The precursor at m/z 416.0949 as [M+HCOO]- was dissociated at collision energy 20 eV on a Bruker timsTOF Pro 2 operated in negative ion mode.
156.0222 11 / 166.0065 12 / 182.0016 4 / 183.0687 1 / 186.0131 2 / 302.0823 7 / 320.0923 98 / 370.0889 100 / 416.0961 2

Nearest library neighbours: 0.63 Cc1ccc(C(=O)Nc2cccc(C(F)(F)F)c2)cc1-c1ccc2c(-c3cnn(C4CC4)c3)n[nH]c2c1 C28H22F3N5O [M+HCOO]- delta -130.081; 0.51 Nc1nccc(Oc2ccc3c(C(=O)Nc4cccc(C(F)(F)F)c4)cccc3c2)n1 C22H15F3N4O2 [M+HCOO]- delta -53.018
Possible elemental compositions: C12H17ClF3N5O3 (-1.4 ppm), C15H16ClF2N5O2 (+1.7 ppm), C12H20ClF2N5O2S (-7.4 ppm); 120 CHNOPSFCl formulas within 10 ppm
Formula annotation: C15H16ClF2N5O2
Which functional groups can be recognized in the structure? urea; benzene ring; aryl chloride
Give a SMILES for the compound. O=C(NCc1cc(Cl)ccc1OC(F)F)NC1CCc2ncnn2C1
